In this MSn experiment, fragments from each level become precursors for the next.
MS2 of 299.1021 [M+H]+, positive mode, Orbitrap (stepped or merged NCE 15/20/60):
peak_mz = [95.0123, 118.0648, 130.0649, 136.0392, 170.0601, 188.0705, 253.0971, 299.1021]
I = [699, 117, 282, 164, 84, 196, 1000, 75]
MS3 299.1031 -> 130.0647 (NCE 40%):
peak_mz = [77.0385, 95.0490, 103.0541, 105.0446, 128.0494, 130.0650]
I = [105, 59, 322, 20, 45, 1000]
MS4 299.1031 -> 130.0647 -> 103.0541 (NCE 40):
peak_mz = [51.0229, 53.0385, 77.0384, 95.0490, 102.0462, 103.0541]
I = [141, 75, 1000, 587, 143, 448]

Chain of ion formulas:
C16H15N2O4+ -(C7H7NO4)-> C9H8N+ -(CHN)-> C8H7+
formula: C16H14N2O4
smiles: O=C(NC(Cc1c[nH]c2ccccc12)C(=O)O)c1ccco1
